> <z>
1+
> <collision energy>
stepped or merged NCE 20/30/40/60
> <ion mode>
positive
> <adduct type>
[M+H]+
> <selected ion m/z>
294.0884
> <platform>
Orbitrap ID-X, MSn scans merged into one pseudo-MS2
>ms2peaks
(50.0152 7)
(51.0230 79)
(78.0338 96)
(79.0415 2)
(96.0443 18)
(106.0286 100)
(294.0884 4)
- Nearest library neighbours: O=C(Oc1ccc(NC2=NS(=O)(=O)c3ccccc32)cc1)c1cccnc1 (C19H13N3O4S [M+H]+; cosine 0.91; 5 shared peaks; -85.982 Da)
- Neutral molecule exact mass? 293.0800
- Write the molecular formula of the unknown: C16H11N3O3
- Annotate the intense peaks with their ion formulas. 106.0286 C6H4NO+; 78.0338 C5H4N+
- Molecule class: Benzopyrans / 1-benzopyrans
- Which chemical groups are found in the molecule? amide; benzene ring; pyridine
- SMILES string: c1ccc2occ(C=NNC(=O)c3cccnc3)c(=O)c2c1
- What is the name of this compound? STAT5 Inhibitor
